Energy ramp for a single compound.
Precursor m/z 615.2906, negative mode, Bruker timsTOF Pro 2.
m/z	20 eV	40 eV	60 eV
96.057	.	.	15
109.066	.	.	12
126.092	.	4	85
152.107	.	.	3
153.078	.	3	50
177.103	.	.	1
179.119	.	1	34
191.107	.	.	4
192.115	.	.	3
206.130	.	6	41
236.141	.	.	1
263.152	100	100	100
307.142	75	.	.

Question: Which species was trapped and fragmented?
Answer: [2M-H]-
Question: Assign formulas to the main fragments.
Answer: 307.142 C14H19N4O4-; 263.152 C13H19N4O2-; 206.130 C11H16N3O-; 153.078 C6H9N4O-; 126.092 C7H12NO-; 109.066 C7H9O-; 96.057 C4H6N3-
Question: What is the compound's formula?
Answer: C14H20N4O4
Question: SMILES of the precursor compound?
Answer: CNC(=O)Cn1cc(NC(=O)C(C(=O)O)C2CCCC2)cn1
